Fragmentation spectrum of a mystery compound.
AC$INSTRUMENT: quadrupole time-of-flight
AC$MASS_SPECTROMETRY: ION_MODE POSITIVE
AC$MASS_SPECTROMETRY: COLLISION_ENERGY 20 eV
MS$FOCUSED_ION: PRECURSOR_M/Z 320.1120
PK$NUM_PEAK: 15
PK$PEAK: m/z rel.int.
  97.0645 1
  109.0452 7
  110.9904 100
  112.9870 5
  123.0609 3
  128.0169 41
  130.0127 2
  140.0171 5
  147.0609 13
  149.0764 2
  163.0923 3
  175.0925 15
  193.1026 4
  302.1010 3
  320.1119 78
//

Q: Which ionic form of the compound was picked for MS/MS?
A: [M+H]+
Q: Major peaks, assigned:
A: 175.0925 C12H12F+; 128.0169 C5H6NOS+; 110.9904 C5H3OS+
Q: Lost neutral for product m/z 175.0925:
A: C5H7NO2S
Q: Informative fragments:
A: 109.0452 = fluorobenzyl
Q: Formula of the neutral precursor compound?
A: C17H18FNO2S
Q: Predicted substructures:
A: amide; benzene ring; thiophene; aryl fluoride
Q: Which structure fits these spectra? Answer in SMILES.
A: O=C(NCC1(c2ccc(F)cc2)CCOCC1)c1cccs1
